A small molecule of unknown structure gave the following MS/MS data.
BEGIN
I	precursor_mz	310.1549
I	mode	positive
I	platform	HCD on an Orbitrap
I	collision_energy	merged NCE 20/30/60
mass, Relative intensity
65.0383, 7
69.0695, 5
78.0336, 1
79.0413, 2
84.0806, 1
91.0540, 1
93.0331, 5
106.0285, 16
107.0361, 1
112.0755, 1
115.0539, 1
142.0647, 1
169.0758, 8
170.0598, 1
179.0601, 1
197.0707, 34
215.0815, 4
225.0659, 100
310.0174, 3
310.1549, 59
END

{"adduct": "[M+H]+", "neutral_mass": "309.1477", "precursor_ion": "C18H20N3O2+", "formula": "C18H19N3O2", "rdbe": "11", "smiles": "O=C(Nc1cccc(C(=O)N2CCCCC2)c1)c1ccncc1"}
